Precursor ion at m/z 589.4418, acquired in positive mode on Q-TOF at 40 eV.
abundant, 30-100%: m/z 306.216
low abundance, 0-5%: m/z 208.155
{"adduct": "[2M+Na]+", "formula": "C15H29N3O2"}
